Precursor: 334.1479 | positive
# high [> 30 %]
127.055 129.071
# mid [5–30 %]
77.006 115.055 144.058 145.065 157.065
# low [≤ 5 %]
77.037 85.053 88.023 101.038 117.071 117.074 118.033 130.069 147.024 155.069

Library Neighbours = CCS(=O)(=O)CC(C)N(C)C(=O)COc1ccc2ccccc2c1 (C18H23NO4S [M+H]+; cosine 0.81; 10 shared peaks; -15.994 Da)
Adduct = [M+H]+
Neutral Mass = 333.1399
Candidate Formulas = C18H23NO3S (+2.3 ppm), C10H19N7O6 (+2.8 ppm), C15H22ClF2N3O (-4.0 ppm), C12H25F2NO5S (-4.6 ppm), C13H24ClN5OS (+4.8 ppm); 46 CHNOPSFCl formulas within 10 ppm
Formula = C18H23NO3S
Rdbe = 8
Smiles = CC(C)(C)S(=O)CCNC(=O)COc1ccc2ccccc2c1
Name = N-[2-(2-methylpropane-2-sulfinyl)ethyl]-2-(naphthalen-2-yloxy)acetamide
Instrument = Bruker timsTOF Pro 2
Collision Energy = 60 eV
Ccs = 177.2
